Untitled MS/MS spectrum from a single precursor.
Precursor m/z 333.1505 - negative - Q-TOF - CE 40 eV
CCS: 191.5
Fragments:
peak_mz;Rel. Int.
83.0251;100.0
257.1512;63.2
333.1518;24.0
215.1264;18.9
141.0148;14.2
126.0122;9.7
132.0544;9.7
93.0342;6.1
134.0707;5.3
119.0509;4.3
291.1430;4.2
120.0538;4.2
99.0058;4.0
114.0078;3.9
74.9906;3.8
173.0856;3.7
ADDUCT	[M-H]-
NEUTRAL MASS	334.1576
FORMULA	C15H22N6OS
SMILES	CC(=O)Nc1nc(CNC2CCc3nc(C(C)C)nn3C2)cs1
